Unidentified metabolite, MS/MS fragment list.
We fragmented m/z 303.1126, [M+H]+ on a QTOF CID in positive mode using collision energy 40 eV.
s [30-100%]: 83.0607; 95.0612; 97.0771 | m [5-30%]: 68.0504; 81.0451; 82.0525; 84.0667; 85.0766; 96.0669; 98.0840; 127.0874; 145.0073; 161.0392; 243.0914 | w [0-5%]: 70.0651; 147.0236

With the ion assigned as [M+H]+, the free molecule has mass 303.1126 - 1.0073 = 302.1053.
Elemental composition C11H18N4O4S (+1.5 ppm, RDBE 5), picked from 53 formulas within 10 ppm.
Fragment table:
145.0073 C4H5N2O2S+, loss of C7H14N2O2
127.0874 C6H11N2O+, loss of C5H8N2O3S
97.0771 C5H9N2+, loss of C6H10N2O4S
95.0612 C5H7N2+, loss of C6H12N2O4S
83.0607 C4H7N2+, loss of C7H12N2O4S
Pieces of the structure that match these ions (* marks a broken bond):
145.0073 *S(=O)(=O)c1cn(C)cn1
127.0874 *CC(=O)N1CCN(*)CC1
83.0607 *c1cn(C)cn1
Answer: C11H18N4O4S, COCC(=O)N1CCN(S(=O)(=O)c2cn(C)cn2)CC1
